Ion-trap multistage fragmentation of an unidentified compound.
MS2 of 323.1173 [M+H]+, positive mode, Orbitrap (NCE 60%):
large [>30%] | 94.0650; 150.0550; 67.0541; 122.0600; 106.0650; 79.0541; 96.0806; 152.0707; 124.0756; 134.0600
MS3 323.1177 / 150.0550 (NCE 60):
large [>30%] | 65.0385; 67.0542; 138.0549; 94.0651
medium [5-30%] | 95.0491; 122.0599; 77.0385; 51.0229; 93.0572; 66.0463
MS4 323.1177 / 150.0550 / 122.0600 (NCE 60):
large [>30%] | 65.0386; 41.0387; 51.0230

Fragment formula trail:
C14H19N4O3S+, minus C6H11N3OS gives C8H8NO2+, minus CO gives C7H8NO+
1. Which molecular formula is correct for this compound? C14H18N4O3S
2. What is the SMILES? CCCc1nnc(NC(=O)c2coc(C3CCOCC3)n2)s1
